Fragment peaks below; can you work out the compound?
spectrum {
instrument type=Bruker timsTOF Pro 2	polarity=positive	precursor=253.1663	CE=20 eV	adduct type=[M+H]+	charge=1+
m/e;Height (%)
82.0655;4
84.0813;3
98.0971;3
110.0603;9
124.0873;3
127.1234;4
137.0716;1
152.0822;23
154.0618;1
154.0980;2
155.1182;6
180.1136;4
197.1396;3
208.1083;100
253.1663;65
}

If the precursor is [M+H]+, then M = 253.1663 - 1.0073 = 252.1590 Da.
6 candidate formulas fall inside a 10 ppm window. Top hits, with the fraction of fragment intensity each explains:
C12H20N4O2 +1.6 ppm, 100%
C9H21FN4O3 -3.0 ppm, 6%
C7H21ClN8 +5.0 ppm, 83%
C10H25N2O3P -5.0 ppm, 6%
C11H24O6 +6.9 ppm, 0%
Formula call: C12H20N4O2 | +1.6 ppm | RDBE 5
Interpreting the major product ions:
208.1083 C10H14N3O2+, loss of dimethylamine or ethylamine (C2H7N)
180.1136 C9H14N3O+, loss of C3H7NO
155.1182 C8H15N2O+, loss of C4H6N2O
152.0822 C7H10N3O+, loss of C5H11NO
127.1234 C7H15N2+, loss of C5H6N2O2
110.0603 C6H8NO+, loss of C6H13N3O
82.0655 C5H8N+, loss of C7H13N3O2
We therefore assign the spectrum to CCc1nc(C(=O)N2CCCC(N(C)C)C2)no1, a compound of formula C12H20N4O2.
